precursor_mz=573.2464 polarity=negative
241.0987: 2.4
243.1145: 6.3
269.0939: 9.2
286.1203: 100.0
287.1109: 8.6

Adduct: [2M-H]-
Formula: C15H17N3O3
Fragments: 286.1203 C15H16N3O3-, 269.0939 C15H13N2O3-, 243.1145 C14H15N2O2-
Groups: amide, phenol, nitrile, benzene ring, piperidine
Smiles: CC1CCN(C(=O)c2ccc(C#N)c(O)c2)C(C(N)=O)C1
Instrument: Bruker timsTOF Pro 2
Collision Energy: stepped 20/40/60 eV
Ccs: 231.2
